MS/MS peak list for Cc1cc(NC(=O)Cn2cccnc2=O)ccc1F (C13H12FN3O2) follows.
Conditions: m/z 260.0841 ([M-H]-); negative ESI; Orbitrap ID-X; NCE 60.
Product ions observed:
m/z (Th),I
41.9981,1.00
52.0188,0.11
66.0344,0.05
81.0214,0.54
82.0293,0.45
95.0245,0.32
109.0402,0.08
124.0561,0.04
